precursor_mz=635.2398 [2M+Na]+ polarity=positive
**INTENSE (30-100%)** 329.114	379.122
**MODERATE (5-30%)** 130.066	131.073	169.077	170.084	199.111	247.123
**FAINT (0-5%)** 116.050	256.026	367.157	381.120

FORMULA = C12H22N2O5S
GROUPS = carboxylic acid; amide; sulfonamide; pyrrolidine
SMILES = C(C)N(CC)S(=O)(=O)CC(=O)N1CCC(C)(C(=O)O)C1
INSTRUMENT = Bruker timsTOF Pro 2
COLLISION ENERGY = stepped 20/40/60 eV
CCS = 232.5
